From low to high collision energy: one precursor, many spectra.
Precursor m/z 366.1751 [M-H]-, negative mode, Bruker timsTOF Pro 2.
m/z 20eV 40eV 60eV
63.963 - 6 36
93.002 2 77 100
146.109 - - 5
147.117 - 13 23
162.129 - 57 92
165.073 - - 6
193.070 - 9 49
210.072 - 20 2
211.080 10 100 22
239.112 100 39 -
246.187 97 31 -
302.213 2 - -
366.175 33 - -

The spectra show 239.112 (C13H19O2S-) as the strongest signal at low energy, with 93.002 (C2H5O2S-) taking its place at high energy.
- Which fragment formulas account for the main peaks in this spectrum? 239.112 C13H19O2S-, 211.080 C11H15O2S-, 210.072 C11H14O2S-, 193.070 C11H13OS-, 147.117 C11H15-, 93.002 C2H5O2S-, 63.963 O2S-
- Neutral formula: C19H29NO4S
- Elucidated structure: C1(CNC(=O)C(C)S(=O)(=O)c2cc(C(C)(C)C)ccc2C)CCCO1
